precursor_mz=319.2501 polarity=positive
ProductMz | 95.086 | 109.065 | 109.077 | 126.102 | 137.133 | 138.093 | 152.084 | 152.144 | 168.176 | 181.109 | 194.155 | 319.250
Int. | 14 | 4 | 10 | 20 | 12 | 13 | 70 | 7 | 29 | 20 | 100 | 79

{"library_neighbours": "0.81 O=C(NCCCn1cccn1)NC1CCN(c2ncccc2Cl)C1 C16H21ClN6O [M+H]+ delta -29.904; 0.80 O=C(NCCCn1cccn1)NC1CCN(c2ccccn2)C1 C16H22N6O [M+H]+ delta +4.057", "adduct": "[M+H]+", "formula": "C18H30N4O", "smiles": "CC(C)C1N(C(=O)NCCc2cnn(C)c2)CC12CCCCC2", "instrument": "Bruker timsTOF Pro 2", "collision_energy": "20 eV", "ccs": "179.6"}
